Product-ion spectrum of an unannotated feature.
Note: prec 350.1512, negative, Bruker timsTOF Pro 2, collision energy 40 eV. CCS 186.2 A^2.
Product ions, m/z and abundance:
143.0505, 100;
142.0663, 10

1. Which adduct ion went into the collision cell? [M-H]-
2. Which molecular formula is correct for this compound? C20H21N3O3
3. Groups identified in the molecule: amide; methoxy; benzene ring; pyrrolidine; imidazole
4. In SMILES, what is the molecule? COC1CC(c2ncc[nH]2)N(C(=O)COc2ccc3ccccc3c2)C1
